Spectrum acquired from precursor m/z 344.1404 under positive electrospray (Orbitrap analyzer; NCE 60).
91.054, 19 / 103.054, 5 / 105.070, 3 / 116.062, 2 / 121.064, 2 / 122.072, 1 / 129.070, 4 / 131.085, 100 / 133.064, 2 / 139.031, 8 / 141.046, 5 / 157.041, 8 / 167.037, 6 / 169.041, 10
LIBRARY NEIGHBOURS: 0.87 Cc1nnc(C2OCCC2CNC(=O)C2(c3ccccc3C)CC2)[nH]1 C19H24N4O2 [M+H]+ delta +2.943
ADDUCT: [M+H]+
FORMULA: C20H22ClNO2
FRAGMENTS: 169.041 C9H10ClO+; 157.041 C8H10ClO+; 141.046 C8H10Cl+; 139.031 C8H8Cl+; 131.085 C10H11+; 129.070 C10H9+; 103.054 C8H7+; 91.054 C7H7+
SMILES: Cc1cc(OCC(=O)NC2CCCc3ccccc32)cc(C)c1Cl
